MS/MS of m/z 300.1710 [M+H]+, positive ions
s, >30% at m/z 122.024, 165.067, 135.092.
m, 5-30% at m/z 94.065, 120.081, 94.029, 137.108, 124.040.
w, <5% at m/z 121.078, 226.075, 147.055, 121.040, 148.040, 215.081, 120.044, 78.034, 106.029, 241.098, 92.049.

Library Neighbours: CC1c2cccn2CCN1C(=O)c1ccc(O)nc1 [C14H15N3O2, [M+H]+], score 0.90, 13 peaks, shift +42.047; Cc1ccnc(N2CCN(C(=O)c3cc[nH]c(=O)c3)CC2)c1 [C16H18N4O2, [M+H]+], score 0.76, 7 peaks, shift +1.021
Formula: C17H21N3O2
Fragments: 165.067 C8H9N2O2+, 137.108 C8H13N2+, 135.092 C8H11N2+, 124.040 C6H6NO2+, 122.024 C6H4NO2+, 120.081 C8H10N+, 94.065 C6H8N+, 94.029 C5H4NO+
Smiles: CC(C)Oc1ccc(C(=O)N2CCn3cccc3C2C)cn1
Name: 5-{1-methyl-1H,2H,3H,4H-pyrrolo[1,2-a]pyrazine-2-carbonyl}-2-(propan-2-yloxy)pyridine
Instrument: Bruker timsTOF Pro 2
Collision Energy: 40 eV
Ccs: 178.0
